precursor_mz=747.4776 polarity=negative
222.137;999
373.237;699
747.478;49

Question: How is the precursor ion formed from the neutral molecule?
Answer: [2M-H]-
Question: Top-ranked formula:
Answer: C19H30N6O2
Question: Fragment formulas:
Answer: 222.137 C10H16N5O-
Question: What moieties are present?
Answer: tertiary amine; urea; pyrrolidine; pyrimidine
Question: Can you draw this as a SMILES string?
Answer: [nH]1c(N)nc(CN(C)C2CCN(C(=O)NCC3(C4CC4)CCC3)C2)cc1=O
Question: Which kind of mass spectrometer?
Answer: Bruker timsTOF Pro 2
Question: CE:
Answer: stepped 20/40/60 eV
Question: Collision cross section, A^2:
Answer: 273.8
